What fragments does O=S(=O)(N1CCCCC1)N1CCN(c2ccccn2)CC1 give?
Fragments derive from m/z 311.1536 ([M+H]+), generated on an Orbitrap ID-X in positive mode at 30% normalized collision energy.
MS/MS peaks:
Product m/z|Intensity|label
226.0642|100|C9H12N3O2S+
162.1023|75|C9H12N3+
311.1533|46|C14H23N4O2S+
95.0602|20|C5H7N2+
119.0602|6|C7H7N2+
107.0602|5|C6H7N2+
133.0758|3|C8H9N2+
135.0914|2|C8H11N2+
131.0601|2|C8H7N2+
